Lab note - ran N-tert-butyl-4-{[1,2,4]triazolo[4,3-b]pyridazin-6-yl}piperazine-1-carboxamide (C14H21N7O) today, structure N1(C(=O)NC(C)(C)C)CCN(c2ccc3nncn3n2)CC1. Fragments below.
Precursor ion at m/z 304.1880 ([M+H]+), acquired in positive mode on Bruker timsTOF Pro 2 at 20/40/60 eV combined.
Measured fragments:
M/Z | RA
80.0484 | 2
85.0762 | 6
121.0509 | 22
136.0873 | 7
148.0601 | 3
162.0768 | 5
205.1200 | 69
248.1271 | 2
304.1892 | 100
Ion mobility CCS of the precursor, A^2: 171.5
